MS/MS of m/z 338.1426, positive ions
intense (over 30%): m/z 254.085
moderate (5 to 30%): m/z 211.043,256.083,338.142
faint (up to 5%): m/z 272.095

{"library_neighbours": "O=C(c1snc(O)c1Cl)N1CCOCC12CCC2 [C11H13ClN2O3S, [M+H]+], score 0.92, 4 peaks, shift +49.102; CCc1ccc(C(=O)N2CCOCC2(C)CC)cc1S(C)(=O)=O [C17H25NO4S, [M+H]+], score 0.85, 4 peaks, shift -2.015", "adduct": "[M+H]+", "formula": "C17H23NO4S", "precursor_ion": "C17H24NO4S+", "smiles": "CC1(C)Cc2cccc(S(=O)(=O)N3CCOCC34CCC4)c2O1", "instrument": "Bruker timsTOF Pro 2", "collision_energy": "20 eV", "ccs": "169.3"}
